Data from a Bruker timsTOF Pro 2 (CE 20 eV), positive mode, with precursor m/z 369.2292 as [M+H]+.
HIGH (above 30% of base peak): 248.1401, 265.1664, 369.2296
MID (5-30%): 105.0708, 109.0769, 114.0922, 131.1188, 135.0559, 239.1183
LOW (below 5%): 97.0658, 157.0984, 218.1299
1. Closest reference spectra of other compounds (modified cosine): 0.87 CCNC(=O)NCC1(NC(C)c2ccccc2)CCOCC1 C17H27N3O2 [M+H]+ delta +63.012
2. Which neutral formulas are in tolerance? C14H28N10S (0.0 ppm), C21H28N4O2 (+1.9 ppm), C15H30F2N4O4 (-4.3 ppm), C13H29FN6O5 (+9.7 ppm); 41 CHNOPSFCl formulas within 10 ppm
3. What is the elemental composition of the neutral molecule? C21H28N4O2
4. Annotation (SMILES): CC(NC1(CNC(=O)NCc2cccnc2)CCOCC1)c1ccccc1
